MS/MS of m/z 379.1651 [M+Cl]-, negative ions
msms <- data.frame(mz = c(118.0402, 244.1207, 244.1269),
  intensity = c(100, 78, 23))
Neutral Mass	344.1961
Formula	C17H24N6O2
Fragments	244.1207 C12H14N5O-; 118.0402 C6H4N3-
Name	N-tert-butyl-4-{[1,2,4]triazolo[4,3-a]pyridine-6-amido}piperidine-1-carboxamide
Smiles	CC(C)(C)NC(=O)N1CCC(NC(=O)c2ccc3nncn3c2)CC1
Instrument	Bruker timsTOF Pro 2
Collision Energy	40 eV
Ccs	192.1
